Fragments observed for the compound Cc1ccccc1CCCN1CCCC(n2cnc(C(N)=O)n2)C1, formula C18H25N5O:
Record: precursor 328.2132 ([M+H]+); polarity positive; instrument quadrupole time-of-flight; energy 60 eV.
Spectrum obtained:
77.0386:122 79.0546:76 84.0810:69 91.0541:26 96.0196:24 98.0967:64 103.0546:131 105.0701:999 258.1969:39
